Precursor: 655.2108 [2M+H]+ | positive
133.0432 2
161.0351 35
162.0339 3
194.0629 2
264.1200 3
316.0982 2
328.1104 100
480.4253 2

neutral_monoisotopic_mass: 327.1019. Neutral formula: C17H14FN3O3. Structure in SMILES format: O=C(c1ccc2[nH]c(=O)[nH]c2c1)N1CCOc2cccc(F)c2C1. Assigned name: 5-(6-fluoro-2,3,4,5-tetrahydro-1,4-benzoxazepine-4-carbonyl)-2,3-dihydro-1H-1,3-benzodiazol-2-one. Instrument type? Bruker timsTOF Pro 2. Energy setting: 40 eV. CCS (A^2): 216.2.
